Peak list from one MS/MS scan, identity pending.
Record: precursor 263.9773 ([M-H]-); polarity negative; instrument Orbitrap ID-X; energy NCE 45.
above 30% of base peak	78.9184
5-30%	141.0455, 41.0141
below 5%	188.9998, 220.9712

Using [M-H]-, the arithmetic 263.9773 + 1.0073 gives 264.9846 Da for M.
Elemental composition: C10H8BrN3O, -1.9 ppm, RDBE 8.
Fragment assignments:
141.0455 C9H5N2-, loss of CH2BrNO
78.9184 Br-, loss of C10H7N3O; bromide
Compound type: Organoheterocyclic compounds > Diazines > Pyrimidines and pyrimidine derivatives
The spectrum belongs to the C10H8BrN3O compound Nc1nc(=O)c(Br)c(-c2ccccc2)[nH]1.
